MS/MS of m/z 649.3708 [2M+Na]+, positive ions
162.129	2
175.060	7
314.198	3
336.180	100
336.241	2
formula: C17H23N5O
fragments: 336.180 C17H23N5NaO+, 175.060 C6H8N4NaO+
groups: urea, benzene ring
smiles: CCc1ccc2c(c1)CCN(C(=O)NCc1cn(CC)nn1)C2
name: 6-ethyl-N-[(1-ethyl-1H-1,2,3-triazol-4-yl)methyl]-1,2,3,4-tetrahydroisoquinoline-2-carboxamide
instrument: Bruker timsTOF Pro 2
collision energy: 20/40/60 eV combined
ccs: 257.5
